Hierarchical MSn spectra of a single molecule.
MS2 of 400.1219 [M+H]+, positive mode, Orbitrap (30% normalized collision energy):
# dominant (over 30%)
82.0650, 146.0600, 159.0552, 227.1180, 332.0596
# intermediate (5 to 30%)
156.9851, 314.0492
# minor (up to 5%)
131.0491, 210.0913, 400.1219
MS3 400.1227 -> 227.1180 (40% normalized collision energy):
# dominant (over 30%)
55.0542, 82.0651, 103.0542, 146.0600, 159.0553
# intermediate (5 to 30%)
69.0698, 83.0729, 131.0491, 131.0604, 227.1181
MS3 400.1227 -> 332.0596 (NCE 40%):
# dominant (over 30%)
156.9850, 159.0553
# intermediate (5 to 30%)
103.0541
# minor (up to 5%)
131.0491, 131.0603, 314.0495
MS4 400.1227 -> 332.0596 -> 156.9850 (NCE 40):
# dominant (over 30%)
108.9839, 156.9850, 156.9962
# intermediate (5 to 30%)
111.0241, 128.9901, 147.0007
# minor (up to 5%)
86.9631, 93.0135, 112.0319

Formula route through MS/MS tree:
C21H20ClFN3O2+ -(C7H5ClFNO)-> C14H15N2O+
C21H20ClFN3O2+ -(C5H8)-> C16H12ClFN3O2+ -(C9H9N3O)-> C7H3ClFO+
Question: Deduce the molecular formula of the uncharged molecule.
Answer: C21H19ClFN3O2
Question: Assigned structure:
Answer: O=C(NCc1nn(C2CCCC2)c(=O)c2ccccc12)c1c(F)cccc1Cl
